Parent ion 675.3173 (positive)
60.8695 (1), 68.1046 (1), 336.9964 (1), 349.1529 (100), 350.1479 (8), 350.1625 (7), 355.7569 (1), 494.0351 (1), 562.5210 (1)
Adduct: [2M+Na]+
Formula: C19H22N2O3
Instrument: Bruker timsTOF Pro 2
Collision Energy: 20/40/60 eV combined
Ccs: 244.1
